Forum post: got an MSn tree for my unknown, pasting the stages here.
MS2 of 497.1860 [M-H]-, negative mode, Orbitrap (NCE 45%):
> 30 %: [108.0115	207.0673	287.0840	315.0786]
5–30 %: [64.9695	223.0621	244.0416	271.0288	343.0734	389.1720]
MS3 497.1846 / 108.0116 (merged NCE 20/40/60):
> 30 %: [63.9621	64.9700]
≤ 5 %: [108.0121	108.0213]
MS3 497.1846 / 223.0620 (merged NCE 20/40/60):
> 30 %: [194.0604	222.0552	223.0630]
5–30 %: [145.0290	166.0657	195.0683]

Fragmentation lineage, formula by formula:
C25H29N4O5S-, minus C23H23N3O3 gives C2H6NO2S-
Formula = C25H30N4O5S
Smiles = CN(C)S(=O)(=O)c1ccc(C(O)=C2C(=O)C(=O)N(CCN3CCCCC3)C2c2cccnc2)cc1
